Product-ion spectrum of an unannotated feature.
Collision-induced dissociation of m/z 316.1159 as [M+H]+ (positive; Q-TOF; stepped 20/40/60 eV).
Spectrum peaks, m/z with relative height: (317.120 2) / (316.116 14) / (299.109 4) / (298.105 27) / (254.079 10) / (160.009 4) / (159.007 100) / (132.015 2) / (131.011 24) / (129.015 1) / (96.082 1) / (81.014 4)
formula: C15H16F3NO3
smiles: O=C(O)CC1CCCN(C(=O)c2cc(F)c(F)c(F)c2)CC1
